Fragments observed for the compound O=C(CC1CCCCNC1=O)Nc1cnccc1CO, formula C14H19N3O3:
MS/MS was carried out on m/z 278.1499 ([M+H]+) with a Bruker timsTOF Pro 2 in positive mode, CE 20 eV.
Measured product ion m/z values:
- +++ (above 30% of base peak): 107.0610 [C6H7N2+] 154.0869 [C8H12NO2+] 172.0974 278.1507 [C14H20N3O3+]
- ++ (5-30%): 125.0715 [C6H9N2O+]
- + (below 5%): 260.1404 [C14H18N3O2+]
CCS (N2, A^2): 165.7
